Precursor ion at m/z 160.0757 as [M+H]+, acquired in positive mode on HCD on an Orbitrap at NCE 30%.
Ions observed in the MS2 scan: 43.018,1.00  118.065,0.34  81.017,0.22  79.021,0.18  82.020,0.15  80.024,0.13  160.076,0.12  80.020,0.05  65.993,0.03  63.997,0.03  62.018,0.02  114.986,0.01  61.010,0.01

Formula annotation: C10H9NO
What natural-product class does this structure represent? Alkaloids / Tryptophan alkaloids
Canonical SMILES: CC(=O)c1c[nH]c2ccccc12
Compound: 3-Acetylindole
Organisms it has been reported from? Strychnos cathayensis
